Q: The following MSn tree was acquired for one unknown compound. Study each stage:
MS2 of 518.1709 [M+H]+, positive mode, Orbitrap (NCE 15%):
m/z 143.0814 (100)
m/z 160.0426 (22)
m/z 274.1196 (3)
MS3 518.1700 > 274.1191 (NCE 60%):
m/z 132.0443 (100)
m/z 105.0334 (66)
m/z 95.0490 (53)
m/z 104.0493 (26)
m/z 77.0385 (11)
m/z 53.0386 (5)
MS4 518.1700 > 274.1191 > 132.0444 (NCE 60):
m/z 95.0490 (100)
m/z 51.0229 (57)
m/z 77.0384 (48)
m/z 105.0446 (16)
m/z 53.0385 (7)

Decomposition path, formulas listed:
C23H28N5O7S+ -(C9H12N2O4S)-> C14H16N3O3+ -(C6H10N2O2)-> C8H6NO+
FORMULA	C23H27N5O7S
CLASS	Organic acids and derivatives > Carboxylic acids and derivatives > Amino acids, peptides, and analogues
SMILES	CCN1CCN(C(=O)NC(C(=O)NC2C(=O)N3C2SC(C)(C)C3C(=O)O)c2ccccc2)C(=O)C1=O
NAME	piperacillin
